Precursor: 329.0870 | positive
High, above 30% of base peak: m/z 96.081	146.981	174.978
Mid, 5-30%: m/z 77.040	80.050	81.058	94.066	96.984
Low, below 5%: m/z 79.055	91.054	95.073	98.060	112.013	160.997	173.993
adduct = [M+H]+
candidate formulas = C15H15ClF2N2O2 (+2.2 ppm), C15H17FO5S (+5.0 ppm), C13H23ClFO2PS (-9.7 ppm); 83 CHNOPSFCl formulas within 10 ppm
formula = C15H15ClF2N2O2
precursor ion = C15H16ClF2N2O2+
fragments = 174.978 C7H2ClF2O+, 146.981 C6H2ClF2+, 96.081 C6H10N+
smiles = c1cc(C(=O)NC(C)(C)c2c(C)noc2C)c(F)c(F)c1Cl
name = 4-chloro-N-[2-(3,5-dimethyl-1,2-oxazol-4-yl)propan-2-yl]-2,3-difluorobenzamide
instrument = Bruker timsTOF Pro 2
collision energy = 60 eV
ccs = 173.6
